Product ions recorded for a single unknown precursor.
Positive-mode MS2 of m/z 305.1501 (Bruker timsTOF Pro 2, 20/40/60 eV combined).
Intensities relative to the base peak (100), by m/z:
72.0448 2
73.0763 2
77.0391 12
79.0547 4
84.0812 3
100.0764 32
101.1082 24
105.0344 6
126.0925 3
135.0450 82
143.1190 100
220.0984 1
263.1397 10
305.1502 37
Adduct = [M+H]+
Formula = C16H20N2O4
Name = 1-(4-acetyl-1,4-diazepan-1-yl)-2-(1,3-dioxaindan-5-yl)ethan-1-one
Smiles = CC(=O)N1CCCN(C(=O)Cc2ccc3c(c2)OCO3)CC1
